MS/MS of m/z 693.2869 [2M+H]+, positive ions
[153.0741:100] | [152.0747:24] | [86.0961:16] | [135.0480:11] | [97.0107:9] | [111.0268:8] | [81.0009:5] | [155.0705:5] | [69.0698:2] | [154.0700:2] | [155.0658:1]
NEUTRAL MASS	346.1385
FORMULA	C15H26N2O3S2
PRECURSOR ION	C30H53N4O6S4+
FRAGMENTS	153.0741 C9H13S+, 152.0747 C5H14NO2S+, 86.0961 C5H12N+
SMILES	CC(CCS(C)(=O)=O)NC(=O)NC(c1cccs1)C(C)(C)C
INSTRUMENT	Bruker timsTOF Pro 2
COLLISION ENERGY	60 eV
CCS	255.3
